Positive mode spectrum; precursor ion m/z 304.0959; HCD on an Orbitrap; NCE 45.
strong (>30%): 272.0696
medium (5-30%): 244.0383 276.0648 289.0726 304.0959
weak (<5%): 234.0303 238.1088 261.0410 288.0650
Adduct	[M+H]+
Candidate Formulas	C14H14ClN5O (-0.2 ppm), C6H16Cl2FN9 (-1.2 ppm), C17H15F2NS (-2.3 ppm), C13H18ClNO5 (+4.2 ppm), C8H18FN3O6S (-4.7 ppm); 26 CHNOPSFCl formulas within 5 ppm
Formula	C14H14ClN5O
Fragments	276.0648 C12H11ClN5O+; 272.0696 C13H11ClN5+; 244.0383 C11H7ClN5+
Smiles	CCn1cnc2c(Nc3cc(Cl)ccc3OC)ncnc21
